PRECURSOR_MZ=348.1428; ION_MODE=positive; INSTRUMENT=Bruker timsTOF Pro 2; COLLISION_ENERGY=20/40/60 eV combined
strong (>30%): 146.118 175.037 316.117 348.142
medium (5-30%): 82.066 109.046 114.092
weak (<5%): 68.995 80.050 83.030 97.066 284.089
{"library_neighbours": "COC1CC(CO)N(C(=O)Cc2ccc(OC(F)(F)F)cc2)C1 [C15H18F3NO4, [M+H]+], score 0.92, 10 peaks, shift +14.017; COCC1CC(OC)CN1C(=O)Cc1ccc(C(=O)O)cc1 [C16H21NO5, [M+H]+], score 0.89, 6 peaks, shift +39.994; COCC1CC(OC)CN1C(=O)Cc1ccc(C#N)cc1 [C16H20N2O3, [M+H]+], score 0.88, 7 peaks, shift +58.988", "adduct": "[M+H]+", "neutral_mass": "347.1344", "formula": "C16H20F3NO4", "fragments": "316.117 C15H17F3NO3+, 175.037 C8H6F3O+, 146.118 C7H16NO2+, 114.092 C6H12NO+, 82.066 C5H8N+", "smiles": "COCC1CC(OC)CN1C(=O)Cc1ccc(OC(F)(F)F)cc1"}
